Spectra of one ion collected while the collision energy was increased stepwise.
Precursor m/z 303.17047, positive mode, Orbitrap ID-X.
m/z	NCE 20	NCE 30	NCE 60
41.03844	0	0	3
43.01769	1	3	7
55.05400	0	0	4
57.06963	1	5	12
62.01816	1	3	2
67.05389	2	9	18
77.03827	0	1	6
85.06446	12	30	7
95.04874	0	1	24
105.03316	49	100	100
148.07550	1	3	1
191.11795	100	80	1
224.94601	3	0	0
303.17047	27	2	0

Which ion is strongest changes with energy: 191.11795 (C11H15N2O+) at the low end, 105.03316 (C7H5O+) at the high end.
Adduct: [M+H]+
Fragments: 191.11795 C11H15N2O+, 105.03316 C7H5O+, 95.04874 C6H7O+, 85.06446 C5H9O+, 67.05389 C5H7+, 57.06963 C4H9+
Formula: C17H22N2O3
Smiles: O=C(c1ccccc1)N1CCN(C(=O)C2CCOCC2)CC1
